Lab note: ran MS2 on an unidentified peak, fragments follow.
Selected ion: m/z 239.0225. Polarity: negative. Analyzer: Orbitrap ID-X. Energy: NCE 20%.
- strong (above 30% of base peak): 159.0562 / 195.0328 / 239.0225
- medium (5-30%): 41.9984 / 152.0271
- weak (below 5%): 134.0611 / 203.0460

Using [M-H]-, the arithmetic 239.0225 + 1.0073 gives 240.0298 Da for M.
We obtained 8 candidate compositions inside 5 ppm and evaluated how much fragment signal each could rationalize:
C8H11ClF2N2S -0.7 ppm, 7%
C9H9N2O4P -0.9 ppm, 98%
C10H9ClN2O3 -1.6 ppm, 100%
C7H12O7S -2.5 ppm, 62%
C9H9N2O4P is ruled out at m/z 203.0460, a fragment that C10H9ClN2O3 explains as C10H7N2O3-.
C10H9ClN2O3 explains the most fragment signal, so it is taken as the formula (-1.6 ppm, 7 rings plus double bonds).
Fragment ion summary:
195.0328 C9H8ClN2O-, loss of carbon dioxide (CO2)
159.0562 C9H7N2O-, loss of CHClO2
152.0271 C8H7ClN-, loss of C2HNO3
41.9984 CNO-, loss of C9H8ClNO2; cyanate
Product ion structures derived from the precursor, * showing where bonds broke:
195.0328 *c1ccc(Cl)c(N2CCNC2=O)c1
159.0562 *c1ccc(*)c(N2CCNC2=O)c1
The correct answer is 4-chloro-3-(2-oxoimidazolidin-1-yl)benzoic acid, C10H9ClN2O3, SMILES O=C(O)c1ccc(Cl)c(N2CCNC2=O)c1.
